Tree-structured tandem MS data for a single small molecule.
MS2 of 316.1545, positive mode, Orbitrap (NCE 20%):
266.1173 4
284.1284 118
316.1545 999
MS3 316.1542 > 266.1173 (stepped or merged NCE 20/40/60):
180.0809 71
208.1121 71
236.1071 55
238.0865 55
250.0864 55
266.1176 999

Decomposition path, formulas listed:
C18H22NO4+ -(CH6O2)-> C17H16NO2+
1. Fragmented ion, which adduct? [M+H]+
2. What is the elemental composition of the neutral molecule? C18H21NO4
3. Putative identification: Cephalotaxine
4. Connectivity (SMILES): COC1=CC23CCCN2CCc2cc4c(cc2C3C1O)OCO4
